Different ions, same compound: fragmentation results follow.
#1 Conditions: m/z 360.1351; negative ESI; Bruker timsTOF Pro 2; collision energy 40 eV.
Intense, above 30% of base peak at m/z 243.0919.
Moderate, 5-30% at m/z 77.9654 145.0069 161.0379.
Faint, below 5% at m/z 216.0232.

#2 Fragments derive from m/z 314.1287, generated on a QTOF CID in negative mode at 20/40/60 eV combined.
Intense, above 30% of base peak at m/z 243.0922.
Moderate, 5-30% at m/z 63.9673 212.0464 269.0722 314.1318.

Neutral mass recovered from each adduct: 315.1369 from 360.1351 as [M+HCOO]-, 315.1360 from 314.1287 as [M-H]-.
formula	C12H21N5O3S
fragments	from the [M-H]- precursor, 269.0722 C10H13N4O3S-, 243.0922 C9H15N4O2S-
smiles	CCNC(=O)NC1CCN(S(=O)(=O)c2cnn(C)c2)CC1
